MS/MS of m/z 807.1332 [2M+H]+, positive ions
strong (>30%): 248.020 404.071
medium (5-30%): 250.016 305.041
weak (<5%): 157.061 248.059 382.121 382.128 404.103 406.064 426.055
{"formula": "C16H16F3N3O2S2", "smiles": "O=C(CNC(=O)c1c(-n2cccc2)sc2c1CCSC2)NCC(F)(F)F", "instrument": "Bruker timsTOF Pro 2", "collision_energy": "20/40/60 eV combined", "ccs": "250.4"}
